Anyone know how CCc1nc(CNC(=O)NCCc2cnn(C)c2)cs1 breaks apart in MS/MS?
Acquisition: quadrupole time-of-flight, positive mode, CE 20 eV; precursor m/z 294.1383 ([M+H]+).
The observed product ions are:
- +++ (> 30 %): 126.038 [C6H8NS+] / 143.064 [C6H11N2S+]
- ++ (5–30 %): 109.077 [C6H9N2+] / 126.104 [C6H12N3+] / 169.044 [C7H9N2OS+]
- + (≤ 5 %): 294.139 [C13H20N5OS+]
